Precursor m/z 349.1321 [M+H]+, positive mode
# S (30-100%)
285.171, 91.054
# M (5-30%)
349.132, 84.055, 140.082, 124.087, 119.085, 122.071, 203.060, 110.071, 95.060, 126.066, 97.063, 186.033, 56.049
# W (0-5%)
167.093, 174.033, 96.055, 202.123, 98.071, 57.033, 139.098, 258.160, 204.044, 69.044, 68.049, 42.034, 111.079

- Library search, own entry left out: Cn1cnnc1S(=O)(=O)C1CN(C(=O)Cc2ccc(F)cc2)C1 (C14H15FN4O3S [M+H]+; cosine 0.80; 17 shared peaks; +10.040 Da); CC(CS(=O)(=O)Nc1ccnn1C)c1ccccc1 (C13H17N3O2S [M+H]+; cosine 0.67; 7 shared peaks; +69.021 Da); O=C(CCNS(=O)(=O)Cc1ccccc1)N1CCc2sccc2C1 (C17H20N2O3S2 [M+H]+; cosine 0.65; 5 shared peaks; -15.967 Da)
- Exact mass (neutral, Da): 348.1256
- Which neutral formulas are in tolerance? C17H13FN8 (+0.3 ppm), C16H20N4O3S (-2.3 ppm), C16H23ClF2N2S (+2.8 ppm), C8H22ClFN8O2S (-3.1 ppm); 44 CHNOPSFCl formulas within 5 ppm
- So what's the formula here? C16H20N4O3S
- Elemental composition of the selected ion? C16H21N4O3S+
- What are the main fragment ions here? 203.060 C6H11N4O2S+; 186.033 C6H8N3O2S+; 119.085 C9H11+; 91.054 C7H7+; 84.055 C3H6N3+
- Proposed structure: O=C(C(CC)c1ccccc1)N1CC(S(=O)(=O)c2nncn2C)C1
- Which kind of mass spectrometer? Orbitrap ID-X
- CE: stepped or merged NCE 15/20/60
